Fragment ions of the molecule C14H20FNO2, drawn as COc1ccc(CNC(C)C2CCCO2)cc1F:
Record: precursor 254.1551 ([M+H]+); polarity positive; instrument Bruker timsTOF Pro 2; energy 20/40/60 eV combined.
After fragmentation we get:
(77.0395, 9)
(96.0375, 9) C6H5F+
(105.0341, 6)
(109.0453, 3) C7H6F+
(124.0327, 2) C7H5FO+
(139.0560, 100) C8H8FO+
